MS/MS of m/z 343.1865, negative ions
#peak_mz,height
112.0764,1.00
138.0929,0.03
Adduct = [M+HCOO]-
Candidate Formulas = C16H27FN2S (+1.3 ppm), C13H28F2N2OS (-2.5 ppm), C15H29ClF2O (+2.7 ppm), C15H26N2O4 (-3.2 ppm); 16 CHNOPSFCl formulas within 10 ppm
Formula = C15H26N2O4
Fragments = 138.0929 C8H12NO-; 112.0764 C6H10NO-
Smiles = COC(=O)CC(C)NC(=O)CC(C)NC(=O)C1CCCC1
Instrument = Bruker timsTOF Pro 2
Collision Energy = 60 eV
Ccs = 182.3
